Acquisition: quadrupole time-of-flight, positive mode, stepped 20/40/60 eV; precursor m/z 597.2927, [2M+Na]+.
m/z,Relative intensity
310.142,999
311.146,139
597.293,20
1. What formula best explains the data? C17H21NO3
2. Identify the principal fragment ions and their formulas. 310.142 C17H21NNaO3+
3. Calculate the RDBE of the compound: 8
